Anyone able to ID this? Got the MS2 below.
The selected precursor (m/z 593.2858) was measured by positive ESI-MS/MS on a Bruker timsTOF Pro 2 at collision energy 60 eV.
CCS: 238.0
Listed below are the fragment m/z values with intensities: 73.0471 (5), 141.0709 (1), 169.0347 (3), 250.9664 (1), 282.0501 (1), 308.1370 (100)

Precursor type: [2M+Na]+
What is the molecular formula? C16H19N3O2
Name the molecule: 1-[2-(azepan-1-yl)-2-oxoethyl]-1,2-dihydroquinoxalin-2-one
Molecular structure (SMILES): O=C(Cn1c(=O)cnc2ccccc21)N1CCCCCC1
